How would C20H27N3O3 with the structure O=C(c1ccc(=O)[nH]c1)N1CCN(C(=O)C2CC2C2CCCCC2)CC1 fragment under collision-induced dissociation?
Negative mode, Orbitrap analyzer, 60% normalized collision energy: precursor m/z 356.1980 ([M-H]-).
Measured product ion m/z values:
{"peaks": [[41.998, 18, "CNO-"], [93.022, 13, "C5H3NO-"], [94.029, 42, "C5H4NO-"], [120.045, 8, "C7H6NO-"], [121.017, 8, "C6H3NO2-"], [149.036, 8, "C7H5N2O2-"], [161.036, 6, "C8H5N2O2-"], [163.051, 21, "C8H7N2O2-"], [177.067, 22, "C9H9N2O2-"], [204.078, 37, "C10H10N3O2-"], [206.093, 100, "C10H12N3O2-"], [356.199, 23, "C20H26N3O3-"]]}
